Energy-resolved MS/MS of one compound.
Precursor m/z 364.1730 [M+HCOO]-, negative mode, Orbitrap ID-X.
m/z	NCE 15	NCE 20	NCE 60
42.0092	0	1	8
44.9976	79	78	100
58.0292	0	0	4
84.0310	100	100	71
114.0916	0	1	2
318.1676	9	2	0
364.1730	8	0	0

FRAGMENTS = 84.0310 CH2N5-
FORMULA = C14H21N7O2
SMILES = CC(C)(C)NC(=O)COc1ccc(CNn2nnnc2N)cc1
